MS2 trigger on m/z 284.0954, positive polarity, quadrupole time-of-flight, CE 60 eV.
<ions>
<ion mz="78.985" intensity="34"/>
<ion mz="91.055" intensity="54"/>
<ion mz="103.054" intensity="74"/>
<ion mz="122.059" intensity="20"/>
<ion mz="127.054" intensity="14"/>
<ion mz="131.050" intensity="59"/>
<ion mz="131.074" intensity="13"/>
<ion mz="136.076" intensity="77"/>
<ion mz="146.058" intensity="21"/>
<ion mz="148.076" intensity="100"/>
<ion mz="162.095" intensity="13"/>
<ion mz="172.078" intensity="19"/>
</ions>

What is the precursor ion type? [M+H]+
MONOISOTOPIC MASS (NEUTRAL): 283.0878
Precursor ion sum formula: C13H18NO4S+
Which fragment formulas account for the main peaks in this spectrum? 148.076 C9H10NO+, 146.058 C9H8NO+, 136.076 C8H10NO+, 131.050 C9H7O+, 122.059 C7H8NO+, 103.054 C8H7+, 91.055 C7H7+, 78.985 CH3O2S+
What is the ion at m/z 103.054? C8H7+
Anyone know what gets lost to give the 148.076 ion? C4H8O3S
Anything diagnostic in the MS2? 91.055 = benzyl/tropylium
Which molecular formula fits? C13H17NO4S
IHD? 6
Write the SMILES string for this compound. CS(=O)(=O)CC(=O)N1CCC(C)c2cccc(O)c21
